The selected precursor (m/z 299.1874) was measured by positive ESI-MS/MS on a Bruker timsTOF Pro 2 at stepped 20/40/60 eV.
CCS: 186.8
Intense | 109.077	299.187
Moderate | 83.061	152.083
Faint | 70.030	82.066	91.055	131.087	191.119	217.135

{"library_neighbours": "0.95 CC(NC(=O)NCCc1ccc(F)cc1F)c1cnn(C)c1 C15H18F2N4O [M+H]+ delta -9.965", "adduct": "[M+H]+", "formula": "C17H22N4O", "precursor_ion": "C17H23N4O+", "fragments": "152.083 C7H10N3O+; 109.077 C6H9N2+; 83.061 C4H7N2+", "diagnostic_ions": "91.055 = benzyl/tropylium", "groups": "urea; benzene ring; pyrazole", "smiles": "c1ccccc1C1CC(NC(=O)NC(C)c2cnn(C)c2)C1"}
